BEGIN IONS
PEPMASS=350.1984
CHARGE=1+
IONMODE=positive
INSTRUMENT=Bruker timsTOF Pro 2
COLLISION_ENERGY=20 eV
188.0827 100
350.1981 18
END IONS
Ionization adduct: [M+H]+. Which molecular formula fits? C20H23N5O. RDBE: 12. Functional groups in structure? amide, primary amine, benzene ring, pyrrolidine, pyrazole, pyrimidine. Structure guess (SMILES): Cc1cc(C)n2nc(C)c(C(=O)N3CC(N)C(c4ccccc4)C3)c2n1.
